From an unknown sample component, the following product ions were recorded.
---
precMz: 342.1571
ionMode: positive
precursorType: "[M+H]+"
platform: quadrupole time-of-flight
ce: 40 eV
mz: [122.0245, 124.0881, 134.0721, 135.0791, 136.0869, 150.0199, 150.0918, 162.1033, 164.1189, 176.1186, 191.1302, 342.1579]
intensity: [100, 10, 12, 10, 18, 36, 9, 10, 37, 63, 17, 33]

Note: [M+H]+ assumed; M = 342.1571 - 1.0073 = 341.1498 Da.
Exam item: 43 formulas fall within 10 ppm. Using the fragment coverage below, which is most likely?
C14H20FN5O4 -0.3 ppm, 100%
C15H24N3O4P -1.8 ppm, 100%
C17H19N5O3 +3.0 ppm, 100%
Parsimony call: C17H19N5O3 (+3.0 ppm, RDBE 11) beats C14H20FN5O4, which covers the fragments equally but needs more heteroatom kinds.
Candidate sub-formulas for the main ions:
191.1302 C10H15N4+, loss of C7H5NO3
176.1186 C10H14N3+, loss of C7H6N2O3
164.1189 C9H14N3+, loss of C8H6N2O3
150.0199 C7H4NO3+, loss of C10H16N4
136.0869 C7H10N3+, loss of C10H10N2O3
134.0721 C7H8N3+, loss of C10H12N2O3
122.0245 C6H4NO2+, loss of C11H16N4O
Parts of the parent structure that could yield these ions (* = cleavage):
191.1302 *N1CCCC(c2nncn2C2CC2)C1
176.1186 *CCCC(C*)c1nncn1C1CC1
150.0199 *C(=O)c1ccc(C(=O)O)cn1
122.0245 *c1ccc(C(=O)O)cn1
Answer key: 6-[3-(4-cyclopropyl-4H-1,2,4-triazol-3-yl)piperidine-1-carbonyl]pyridine-3-carboxylic acid (C17H19N5O3); SMILES n1(C2CC2)cnnc1C1CCCN(C(=O)c2ccc(C(=O)O)cn2)C1
